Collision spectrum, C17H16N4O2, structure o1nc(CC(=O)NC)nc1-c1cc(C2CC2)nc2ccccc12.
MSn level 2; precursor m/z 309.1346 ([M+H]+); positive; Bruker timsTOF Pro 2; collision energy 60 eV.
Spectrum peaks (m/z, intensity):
101.039	72
115.055	91
116.052	65
128.050	299	C9H6N+
140.050	180	C10H6N+
141.046	175
142.068	66
154.066	393	C11H8N+
167.074	424	C12H9N+
168.082	999	C12H10N+
169.089	799	C12H11N+
195.092	114
Collision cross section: 179.0
